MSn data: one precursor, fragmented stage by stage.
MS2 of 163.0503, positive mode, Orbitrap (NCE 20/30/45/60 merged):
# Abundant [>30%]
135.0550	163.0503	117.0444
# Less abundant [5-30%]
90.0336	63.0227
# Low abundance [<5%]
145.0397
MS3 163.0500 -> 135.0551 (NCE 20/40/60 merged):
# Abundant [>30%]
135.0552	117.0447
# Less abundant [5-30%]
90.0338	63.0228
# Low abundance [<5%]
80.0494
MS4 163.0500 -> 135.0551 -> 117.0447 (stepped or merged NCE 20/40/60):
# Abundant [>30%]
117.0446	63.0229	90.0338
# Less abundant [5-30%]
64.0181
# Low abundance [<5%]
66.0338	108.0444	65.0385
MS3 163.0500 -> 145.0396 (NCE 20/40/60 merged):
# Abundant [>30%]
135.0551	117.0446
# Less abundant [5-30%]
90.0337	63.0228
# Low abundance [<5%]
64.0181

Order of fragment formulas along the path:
C8H7N2O2+ -(CO)-> C7H7N2O+ -(H2O)-> C7H5N2+
C8H7N2O2+ -(H2O)-> C8H5N2O+
Adduct: [M+H]+
Formula: C8H6N2O2
Name: 1H-pyrrolo[3,2-b]pyridine-5-carboxylic acid
Smiles: O=C(O)c1ccc2[nH]ccc2n1
